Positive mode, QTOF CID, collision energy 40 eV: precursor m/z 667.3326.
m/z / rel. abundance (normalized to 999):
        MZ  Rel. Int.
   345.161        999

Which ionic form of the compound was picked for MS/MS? [2M+Na]+
Suggest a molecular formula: C17H26N2O2S
Calculated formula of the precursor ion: C34H52N4NaO4S2+
